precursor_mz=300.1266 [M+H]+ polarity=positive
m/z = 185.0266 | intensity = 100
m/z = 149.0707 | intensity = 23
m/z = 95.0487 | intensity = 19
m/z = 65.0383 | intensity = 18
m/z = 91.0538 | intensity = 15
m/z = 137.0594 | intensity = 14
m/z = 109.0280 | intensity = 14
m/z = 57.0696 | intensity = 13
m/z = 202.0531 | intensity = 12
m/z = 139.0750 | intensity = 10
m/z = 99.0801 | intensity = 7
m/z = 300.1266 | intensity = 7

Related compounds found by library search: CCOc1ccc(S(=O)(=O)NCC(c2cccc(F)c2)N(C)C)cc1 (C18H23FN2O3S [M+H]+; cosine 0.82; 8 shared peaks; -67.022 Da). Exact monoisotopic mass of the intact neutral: 299.1191. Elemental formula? C14H21NO4S. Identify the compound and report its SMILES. CCOc1ccc(S(=O)(=O)NC(=O)CC(C)(C)C)cc1. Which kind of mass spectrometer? Orbitrap ID-X. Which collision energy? merged NCE 20/30/60.
